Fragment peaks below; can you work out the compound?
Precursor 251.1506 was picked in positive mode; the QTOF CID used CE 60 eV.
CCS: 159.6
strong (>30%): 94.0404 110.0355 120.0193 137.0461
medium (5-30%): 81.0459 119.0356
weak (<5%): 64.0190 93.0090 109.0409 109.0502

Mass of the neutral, [M+H]+ basis: 251.1506 - 1.0073 = 250.1433 Da
How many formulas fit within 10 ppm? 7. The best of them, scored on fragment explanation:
C12H18N4O2 +1.4 ppm, 100%
C7H19ClN8 +4.8 ppm, 70%
C10H23N2O3P -5.2 ppm, 97%
C11H23ClN2O2 -5.9 ppm, 95%
C11H22O6 +6.7 ppm, 39%
The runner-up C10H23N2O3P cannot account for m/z 109.0502, which C12H18N4O2 explains as C4H5N4+.
Top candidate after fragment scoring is C12H18N4O2 at +1.4 ppm with RDBE 6.
Main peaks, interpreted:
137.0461 C5H5N4O+, loss of C7H14O
120.0193 C5H2N3O+, loss of C7H17NO
119.0356 C5H3N4+, loss of C7H16O2
109.0502 C4H5N4+, loss of C8H14O2
Fragment-to-structure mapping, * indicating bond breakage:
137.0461 *n1cnc2c(cnn2*)c1=O
The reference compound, CCn1ncc2c(=O)n(CCC(C)(C)O)cnc21, has the formula C12H18N4O2.
